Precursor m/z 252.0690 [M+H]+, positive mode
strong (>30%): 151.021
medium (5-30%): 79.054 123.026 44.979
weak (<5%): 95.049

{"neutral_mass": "251.0616", "formula": "C12H13NO3S", "fragments": "151.021 C8H7OS+; 123.026 C7H7S+", "smiles": "O=C(NC1(C(=O)O)CC1)c1cc2c(s1)CCC2", "instrument": "Orbitrap ID-X", "collision_energy": "NCE 60"}
